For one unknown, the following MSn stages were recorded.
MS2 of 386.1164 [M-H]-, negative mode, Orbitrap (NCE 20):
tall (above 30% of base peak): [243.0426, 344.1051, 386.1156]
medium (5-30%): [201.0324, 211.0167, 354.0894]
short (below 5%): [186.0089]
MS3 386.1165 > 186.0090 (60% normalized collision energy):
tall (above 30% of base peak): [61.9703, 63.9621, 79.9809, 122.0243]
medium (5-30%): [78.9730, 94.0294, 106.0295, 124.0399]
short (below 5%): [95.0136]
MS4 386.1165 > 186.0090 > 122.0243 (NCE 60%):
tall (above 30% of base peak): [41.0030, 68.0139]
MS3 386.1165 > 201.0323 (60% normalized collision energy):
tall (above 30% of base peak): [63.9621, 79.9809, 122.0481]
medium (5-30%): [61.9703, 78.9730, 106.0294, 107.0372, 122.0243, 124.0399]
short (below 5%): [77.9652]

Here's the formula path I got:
C19H20N3O4S- -(C12H11NO)-> C7H9N2O3S-
What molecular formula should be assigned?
C19H21N3O4S
SMILES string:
COc1ccc(S(=O)(=O)NCCc2c[nH]c3ccccc23)cc1NC(C)=O
